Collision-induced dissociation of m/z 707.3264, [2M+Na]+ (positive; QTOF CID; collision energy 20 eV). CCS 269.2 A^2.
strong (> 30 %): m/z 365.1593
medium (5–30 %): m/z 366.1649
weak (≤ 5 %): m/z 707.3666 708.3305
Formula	C18H22N4O3
